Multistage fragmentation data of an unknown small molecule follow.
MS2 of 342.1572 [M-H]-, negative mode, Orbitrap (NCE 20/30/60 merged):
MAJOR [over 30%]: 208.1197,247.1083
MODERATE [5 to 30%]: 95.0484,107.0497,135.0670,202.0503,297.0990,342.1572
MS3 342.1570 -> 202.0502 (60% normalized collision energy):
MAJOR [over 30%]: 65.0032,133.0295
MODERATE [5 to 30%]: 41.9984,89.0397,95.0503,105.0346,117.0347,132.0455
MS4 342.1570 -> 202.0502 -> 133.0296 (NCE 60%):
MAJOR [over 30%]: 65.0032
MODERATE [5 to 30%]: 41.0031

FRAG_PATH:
C17H20N5O3- -(C6H12N4)-> C11H8NO3- -(C3H3NO)-> C8H5O2-
Question: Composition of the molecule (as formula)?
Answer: C17H21N5O3
Question: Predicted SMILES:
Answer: Cc1nnc2n1CC(C(=O)N(C)C)N(C(=O)Cc1cccc(O)c1)C2
